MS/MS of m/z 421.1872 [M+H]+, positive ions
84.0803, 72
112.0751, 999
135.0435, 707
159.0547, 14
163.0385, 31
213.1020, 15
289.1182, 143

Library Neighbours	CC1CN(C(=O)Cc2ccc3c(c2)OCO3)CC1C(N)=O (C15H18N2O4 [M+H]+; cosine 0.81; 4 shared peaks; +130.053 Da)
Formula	C23H24N4O4
Smiles	Cc1ccccc1-c1noc(N2CCC(C(=O)NCc3ccc4c(c3)OCO4)CC2)n1
Name	N-[(2H-1,3-BENZODIOXOL-5-YL)METHYL]-1-[3-(2-METHYLPHENYL)-1,2,4-OXADIAZOL-5-YL]PIPERIDINE-4-CARBOXAMIDE
Instrument	Orbitrap ID-X
Collision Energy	30% (normalized)
